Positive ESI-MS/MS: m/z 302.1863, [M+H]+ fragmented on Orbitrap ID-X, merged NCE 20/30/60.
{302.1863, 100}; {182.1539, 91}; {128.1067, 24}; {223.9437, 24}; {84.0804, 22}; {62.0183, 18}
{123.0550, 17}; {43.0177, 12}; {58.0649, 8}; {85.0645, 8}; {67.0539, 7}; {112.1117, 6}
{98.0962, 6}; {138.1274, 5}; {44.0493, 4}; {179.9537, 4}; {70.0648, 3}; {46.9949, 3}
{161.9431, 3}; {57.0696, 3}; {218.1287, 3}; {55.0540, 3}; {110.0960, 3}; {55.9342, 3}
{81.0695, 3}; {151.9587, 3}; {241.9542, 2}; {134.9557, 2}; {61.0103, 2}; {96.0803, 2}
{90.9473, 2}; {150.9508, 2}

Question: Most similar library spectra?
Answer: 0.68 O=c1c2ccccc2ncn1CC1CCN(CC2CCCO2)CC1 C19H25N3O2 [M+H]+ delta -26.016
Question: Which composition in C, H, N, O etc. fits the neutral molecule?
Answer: C17H23N3O2
Question: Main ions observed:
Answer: 182.1539 C11H20NO+; 128.1067 C7H14NO+; 112.1117 C7H14N+; 85.0645 C5H9O+; 84.0804 C5H10N+; 67.0539 C5H7+; 58.0649 C3H8N+; 43.0177 C2H3O+
Question: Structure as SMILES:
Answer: N#Cc1ccnc(OCC2CCCN(CC3CCCO3)C2)c1
